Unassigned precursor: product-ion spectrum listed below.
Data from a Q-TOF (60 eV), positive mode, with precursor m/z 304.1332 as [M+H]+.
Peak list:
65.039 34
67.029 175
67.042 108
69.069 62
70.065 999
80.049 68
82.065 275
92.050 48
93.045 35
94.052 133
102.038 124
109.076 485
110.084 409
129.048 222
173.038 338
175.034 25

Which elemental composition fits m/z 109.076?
C6H9N2+
Neutral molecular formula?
C12H21N3O4S
Please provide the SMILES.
CC(C)c1nc(S(=O)(=O)NCC(C(=O)O)C(C)C)c[nH]1
